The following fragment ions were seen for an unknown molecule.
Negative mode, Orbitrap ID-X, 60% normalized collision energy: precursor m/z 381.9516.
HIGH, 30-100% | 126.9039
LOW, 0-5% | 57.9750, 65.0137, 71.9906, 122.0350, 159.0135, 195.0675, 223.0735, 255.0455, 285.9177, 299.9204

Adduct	[M-H]-
Formula	C13H10IN3OS
Smiles	c1cc(-c2csc(N3N=C(C)CC3=O)n2)ccc1I
Name	2-[4-(4-Iodo-phenyl)-thiazol-2-yl]-5-methyl-2,4-dihydro-pyrazol-3-one
